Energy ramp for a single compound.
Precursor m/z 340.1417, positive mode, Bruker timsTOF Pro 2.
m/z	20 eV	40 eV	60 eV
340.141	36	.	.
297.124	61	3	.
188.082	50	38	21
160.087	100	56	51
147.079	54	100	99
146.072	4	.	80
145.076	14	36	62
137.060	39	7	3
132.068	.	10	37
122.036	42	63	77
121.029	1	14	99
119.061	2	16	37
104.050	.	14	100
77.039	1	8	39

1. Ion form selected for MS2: [M+H]+
2. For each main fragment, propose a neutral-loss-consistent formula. 137.060 C8H9O2+, 121.029 C7H5O2+, 104.050 C7H6N+, 77.039 C6H5+
3. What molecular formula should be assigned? C17H17N5O3
4. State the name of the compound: 2-(2-methoxyphenoxy)-N-[3-(5-methyl-1H-1,2,3,4-tetrazol-1-yl)phenyl]acetamide
5. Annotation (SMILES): COc1ccccc1OCC(=O)Nc1cccc(-n2nnnc2C)c1
